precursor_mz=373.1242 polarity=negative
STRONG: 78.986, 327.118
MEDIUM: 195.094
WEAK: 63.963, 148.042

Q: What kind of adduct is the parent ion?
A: [M+HCOO]-
Q: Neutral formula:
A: C15H21FN2O3S
Q: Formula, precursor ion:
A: C16H22FN2O5S-
Q: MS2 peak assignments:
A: 327.118 C15H20FN2O3S-; 195.094 C10H12FN2O-; 78.986 CH3O2S-
Q: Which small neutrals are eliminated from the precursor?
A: CH2O2 (formic acid from the adduct) to 327.118
Q: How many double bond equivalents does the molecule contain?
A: 6
Q: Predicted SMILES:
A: Fc1cc(C(C)NC(=O)N2CCC(S(C)(=O)=O)C2)ccc1C
Q: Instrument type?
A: Bruker timsTOF Pro 2
Q: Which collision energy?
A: 20 eV
Q: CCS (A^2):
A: 188.5
